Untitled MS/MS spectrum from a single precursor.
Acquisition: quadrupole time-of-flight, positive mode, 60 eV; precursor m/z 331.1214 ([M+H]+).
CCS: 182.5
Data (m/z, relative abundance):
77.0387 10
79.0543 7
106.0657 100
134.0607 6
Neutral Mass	330.1135
Precursor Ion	C18H20ClN2O2+
Fragments	134.0607 C8H8NO+; 106.0657 C7H8N+; 79.0543 C6H7+; 77.0387 C6H5+
Diagnostic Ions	77.0387 = phenyl
Formula	C18H19ClN2O2
Rdbe	10
Groups	amide; tertiary amine; benzene ring; pyrrolidine; aryl chloride
Smiles	NC(=O)c1ccc(CN2CCC(Oc3ccccc3Cl)C2)cc1
Name	4-{[3-(2-chlorophenoxy)pyrrolidin-1-yl]methyl}benzamide
